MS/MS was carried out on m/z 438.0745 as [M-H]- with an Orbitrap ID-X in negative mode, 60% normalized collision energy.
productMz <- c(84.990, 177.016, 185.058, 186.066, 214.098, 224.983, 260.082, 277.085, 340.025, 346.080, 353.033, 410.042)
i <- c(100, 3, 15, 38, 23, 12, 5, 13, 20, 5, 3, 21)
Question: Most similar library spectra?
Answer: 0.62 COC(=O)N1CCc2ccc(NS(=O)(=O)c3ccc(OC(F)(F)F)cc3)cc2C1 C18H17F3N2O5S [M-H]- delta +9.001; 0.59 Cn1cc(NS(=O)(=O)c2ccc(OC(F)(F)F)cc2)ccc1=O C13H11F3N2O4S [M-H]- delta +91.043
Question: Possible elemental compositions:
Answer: C19H16F3N3O4S (+0.9 ppm), C18H27Cl2NO3S2 (+1.9 ppm), C16H24Cl2N3O5P (-2.9 ppm), C14H25ClF2NO6PS (+4.8 ppm); 146 CHNOPSFCl formulas within 5 ppm
Question: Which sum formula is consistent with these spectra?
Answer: C19H16F3N3O4S
Question: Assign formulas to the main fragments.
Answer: 410.042 C17H11F3N3O4S-, 214.098 C12H12N3O-, 84.990 CF3O-
Question: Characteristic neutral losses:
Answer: C2H4 (ethylene) to 410.042
Question: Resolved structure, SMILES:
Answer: CCOc1ccc(-c2cccc(NS(=O)(=O)c3ccc(OC(F)(F)F)cc3)c2)nn1
